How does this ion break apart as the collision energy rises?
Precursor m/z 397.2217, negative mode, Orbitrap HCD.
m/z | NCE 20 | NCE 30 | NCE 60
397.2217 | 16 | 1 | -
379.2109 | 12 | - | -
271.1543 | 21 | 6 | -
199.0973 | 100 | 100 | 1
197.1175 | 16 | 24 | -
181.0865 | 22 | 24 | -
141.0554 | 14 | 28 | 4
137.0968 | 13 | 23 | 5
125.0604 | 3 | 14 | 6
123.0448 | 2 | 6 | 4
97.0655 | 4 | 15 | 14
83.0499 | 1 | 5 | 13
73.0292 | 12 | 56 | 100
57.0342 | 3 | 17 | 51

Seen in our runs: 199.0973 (C10H15O4-) tops the low-energy scan, 73.0292 (C3H5O2-) tops the high-energy scan.
adduct: [M-H]-
fragments: 379.2109 C21H31O6-; 271.1543 C14H23O5-; 199.0973 C10H15O4-; 197.1175 C11H17O3-; 181.0865 C10H13O3-; 141.0554 C7H9O3-; 137.0968 C9H13O-; 125.0604 C7H9O2-
formula: C21H34O7
class: Dicarboxylic acids and derivatives
smiles: CCC(CC1CCC(C(C)C(=O)O)O1)OC(=O)C(C)C1CCC(CC(C)=O)O1
